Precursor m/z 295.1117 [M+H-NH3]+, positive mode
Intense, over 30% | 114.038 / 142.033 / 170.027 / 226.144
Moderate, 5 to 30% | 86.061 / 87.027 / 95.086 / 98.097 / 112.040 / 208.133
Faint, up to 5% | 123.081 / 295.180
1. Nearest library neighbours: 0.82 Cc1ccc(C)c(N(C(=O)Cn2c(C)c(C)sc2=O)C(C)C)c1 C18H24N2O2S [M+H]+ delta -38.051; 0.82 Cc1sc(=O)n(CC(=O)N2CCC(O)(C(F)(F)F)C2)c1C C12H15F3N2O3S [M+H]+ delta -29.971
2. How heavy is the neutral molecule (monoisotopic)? 311.1304
3. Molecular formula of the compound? C14H21N3O3S
4. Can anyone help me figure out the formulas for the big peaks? 170.027 C7H8NO2S+, 142.033 C6H8NOS+, 114.038 C5H8NS+
5. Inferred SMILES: Cc1sc(=O)n(CC(=O)NC2(C(N)=O)CCCCC2)c1C
6. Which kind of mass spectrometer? Bruker timsTOF Pro 2
7. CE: 20/40/60 eV combined
8. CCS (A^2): 168.5
